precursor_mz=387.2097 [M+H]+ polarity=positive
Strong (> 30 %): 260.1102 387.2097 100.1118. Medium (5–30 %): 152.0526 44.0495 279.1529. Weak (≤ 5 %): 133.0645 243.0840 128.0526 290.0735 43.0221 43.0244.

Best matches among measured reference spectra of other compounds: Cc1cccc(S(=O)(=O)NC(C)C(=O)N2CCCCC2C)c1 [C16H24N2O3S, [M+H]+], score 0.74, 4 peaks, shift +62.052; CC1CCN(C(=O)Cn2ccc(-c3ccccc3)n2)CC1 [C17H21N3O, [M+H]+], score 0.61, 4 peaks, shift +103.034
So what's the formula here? C22H30N2O2S
Deduce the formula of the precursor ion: C22H31N2O2S+
Top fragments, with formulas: 260.1102 C15H18NOS+; 152.0526 C8H10NS+; 100.1118 C6H14N+
What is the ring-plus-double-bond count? 9
What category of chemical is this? Amino acids, peptides, and analogues
Canonical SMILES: CCC(C)CNCC(=O)N1CCc2sccc2C1COc1cccc(C)c1
Name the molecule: RU-SKI 43
Instrument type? Orbitrap ID-X
Energy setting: 20% (normalized)
